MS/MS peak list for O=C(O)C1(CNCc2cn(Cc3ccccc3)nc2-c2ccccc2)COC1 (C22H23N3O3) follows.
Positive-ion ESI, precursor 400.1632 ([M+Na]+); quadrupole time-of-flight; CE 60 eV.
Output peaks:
> 84.0827 | 5 C5H10N+
> 91.0547 | 100 C7H7+
> 143.0705 | 6
> 151.0523 | 6
> 178.0512 | 3
> 185.0725 | 7
